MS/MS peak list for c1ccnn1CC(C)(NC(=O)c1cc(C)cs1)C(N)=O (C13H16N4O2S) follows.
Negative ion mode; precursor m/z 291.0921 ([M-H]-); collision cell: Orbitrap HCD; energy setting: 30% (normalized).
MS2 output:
**30-100%** 41.998 [CNO-] 67.030 [C3H3N2-] 97.012 [C5H5S-] 193.073 [C8H9N4O2-]
**5-30%** 112.028 [C4H4N2O2-] 125.036 [C5H5N2O2-] 140.018 [C6H6NOS-] 150.068 [C7H8N3O-] 180.049 [C9H10NOS-] 291.093 [C13H15N4O2S-]
**0-5%** 186.999 273.082 [C13H13N4OS-]
